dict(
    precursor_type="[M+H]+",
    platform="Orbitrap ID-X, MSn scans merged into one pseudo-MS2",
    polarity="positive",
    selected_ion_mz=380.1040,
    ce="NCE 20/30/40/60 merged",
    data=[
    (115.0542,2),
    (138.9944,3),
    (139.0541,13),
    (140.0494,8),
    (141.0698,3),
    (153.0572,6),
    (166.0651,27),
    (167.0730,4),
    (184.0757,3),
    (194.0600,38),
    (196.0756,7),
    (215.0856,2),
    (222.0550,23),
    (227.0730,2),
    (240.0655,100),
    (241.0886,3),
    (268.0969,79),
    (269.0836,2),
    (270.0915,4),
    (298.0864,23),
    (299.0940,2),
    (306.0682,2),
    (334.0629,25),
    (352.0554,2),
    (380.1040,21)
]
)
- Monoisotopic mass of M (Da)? 379.0975
- Formula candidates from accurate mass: C16H18F4NO3P (+1.8 ppm), C22H18ClNO3 (-2.1 ppm), C13H11F2N9O3 (+3.8 ppm), C12H21N5O5S2 (-4.5 ppm), C12H27ClNO6PS (-4.7 ppm); 73 CHNOPSFCl formulas within 5 ppm
- Assigned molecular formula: C22H18ClNO3
- Looking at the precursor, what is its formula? C22H19ClNO3+
- Compute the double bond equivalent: 14
- Structure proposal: c1ccc2c(c1)C(=O)C1=C2NC(C)=C(C(=O)OCC)C1c1cccc(Cl)c1
